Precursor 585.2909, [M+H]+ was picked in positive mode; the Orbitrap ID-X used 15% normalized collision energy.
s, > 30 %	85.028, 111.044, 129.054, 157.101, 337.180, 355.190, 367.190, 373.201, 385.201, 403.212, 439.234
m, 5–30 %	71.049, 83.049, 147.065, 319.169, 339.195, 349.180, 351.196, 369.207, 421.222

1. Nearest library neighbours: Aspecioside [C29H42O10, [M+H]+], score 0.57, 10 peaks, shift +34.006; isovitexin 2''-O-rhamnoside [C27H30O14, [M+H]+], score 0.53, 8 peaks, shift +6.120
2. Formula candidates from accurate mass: C29H44O12 (+0.6 ppm), C30H39F2N6O2P (-0.7 ppm), C32H34F2N8O (+2.2 ppm), C28H40ClF3N6O2 (-2.9 ppm); 219 CHNOPSFCl formulas within 5 ppm
3. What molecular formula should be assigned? C29H44O12
4. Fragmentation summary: 403.212 C23H31O6+; 385.201 C23H29O5+; 373.201 C22H29O5+
5. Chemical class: Steroids and steroid derivatives / Steroid lactones
6. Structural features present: lactone, alcohol, glycoside, steroid-type tetracycle
7. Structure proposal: CC1OC(OC2CC(O)C3(CO)C4C(O)CC5(C)C(C6=CC(=O)OC6)CCC5(O)C4CCC3(O)C2)C(O)C(O)C1O
8. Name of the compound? ouabain
